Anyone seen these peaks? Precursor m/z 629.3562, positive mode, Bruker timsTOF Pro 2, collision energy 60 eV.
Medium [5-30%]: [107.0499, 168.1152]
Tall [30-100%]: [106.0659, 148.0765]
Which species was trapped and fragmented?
[2M+H]+
Computed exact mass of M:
314.1743
Formula:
C17H22N4O2
Deduced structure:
CC(=O)Nc1ccc(CNc2nnc(C3CCCCC3)o2)cc1
